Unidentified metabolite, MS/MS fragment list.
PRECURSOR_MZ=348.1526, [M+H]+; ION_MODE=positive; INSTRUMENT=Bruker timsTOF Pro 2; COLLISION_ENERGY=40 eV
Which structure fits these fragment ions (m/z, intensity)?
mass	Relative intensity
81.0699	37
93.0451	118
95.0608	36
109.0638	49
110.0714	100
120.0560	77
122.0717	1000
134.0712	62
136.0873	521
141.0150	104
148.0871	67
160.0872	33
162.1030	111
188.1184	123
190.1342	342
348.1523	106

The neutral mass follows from [M+H]+ as 348.1526 - 1.0073 = 347.1453 Da.
formula_candidates=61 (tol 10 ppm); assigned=C18H19F2N3O2; error=+2.3 ppm; rdbe=10
Breaking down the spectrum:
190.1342 C11H16N3+, loss of C7H4F2O2
188.1184 C11H14N3+, loss of C7H6F2O2
162.1030 C9H12N3+, loss of C9H8F2O2
148.0871 C8H10N3+, loss of C10H10F2O2
141.0150 C7H3F2O+, loss of C11H17N3O
136.0873 C7H10N3+, loss of C11H10F2O2
122.0717 C6H8N3+, loss of C12H12F2O2
120.0560 C6H6N3+, loss of C12H14F2O2
93.0451 C5H5N2+, loss of C13H15F2NO2
Identity: 3,5-difluoro-N-{2-[4-(hydroxymethyl)piperidin-1-yl]pyridin-3-yl}benzamide, C18H19F2N3O2, structure O=C(Nc1cccnc1N1CCC(CO)CC1)c1cc(F)cc(F)c1.
